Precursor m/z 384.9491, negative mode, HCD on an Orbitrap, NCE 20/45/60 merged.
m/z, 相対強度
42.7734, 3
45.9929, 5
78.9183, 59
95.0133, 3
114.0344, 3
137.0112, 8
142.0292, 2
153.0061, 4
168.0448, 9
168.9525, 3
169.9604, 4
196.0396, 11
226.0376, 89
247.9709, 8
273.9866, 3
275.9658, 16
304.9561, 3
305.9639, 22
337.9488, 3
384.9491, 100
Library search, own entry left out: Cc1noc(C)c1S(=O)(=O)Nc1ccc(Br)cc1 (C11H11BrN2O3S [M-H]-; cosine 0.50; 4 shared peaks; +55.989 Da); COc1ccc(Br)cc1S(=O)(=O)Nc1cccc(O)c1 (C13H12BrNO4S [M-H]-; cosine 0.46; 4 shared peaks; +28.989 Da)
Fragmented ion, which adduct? [M-H]-
Composition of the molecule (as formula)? C13H11BrN2O5S
Formula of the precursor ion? C13H10BrN2O5S-
Assigned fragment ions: 169.9604 C6H5BrN-, 137.0112 C6H3NO3-, 78.9183 Br-, 45.9929 NO2-
Structure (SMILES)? COc1ccc(S(=O)(=O)Nc2ccc(Br)cc2)cc1[N+](=O)[O-]
